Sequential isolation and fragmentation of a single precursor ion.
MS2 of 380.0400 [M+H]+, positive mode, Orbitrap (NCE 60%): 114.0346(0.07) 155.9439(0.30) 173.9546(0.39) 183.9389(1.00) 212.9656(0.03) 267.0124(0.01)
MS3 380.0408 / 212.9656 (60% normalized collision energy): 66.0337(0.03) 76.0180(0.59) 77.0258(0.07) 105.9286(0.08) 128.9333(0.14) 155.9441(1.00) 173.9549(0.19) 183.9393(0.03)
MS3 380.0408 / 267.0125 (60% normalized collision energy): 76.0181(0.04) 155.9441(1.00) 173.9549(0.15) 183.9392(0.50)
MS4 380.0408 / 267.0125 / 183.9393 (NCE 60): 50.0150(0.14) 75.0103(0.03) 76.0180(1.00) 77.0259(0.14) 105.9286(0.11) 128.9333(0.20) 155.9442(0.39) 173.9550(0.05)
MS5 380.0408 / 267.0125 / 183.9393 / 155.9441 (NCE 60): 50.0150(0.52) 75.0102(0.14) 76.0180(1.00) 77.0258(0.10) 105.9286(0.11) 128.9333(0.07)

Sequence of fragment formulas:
C16H16BrFN3O2+, minus C9H10FNO gives C7H6BrN2O+
C16H16BrFN3O2+, minus C5H4FNO gives C11H12BrN2O+, minus C5H9N gives C6H3BrNO+, minus CO gives C5H3BrN+
{"formula": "C16H15BrFN3O2", "smiles": "O=C(c1cncc(Br)c1)N1CCC(COc2ccc(F)cn2)C1"}
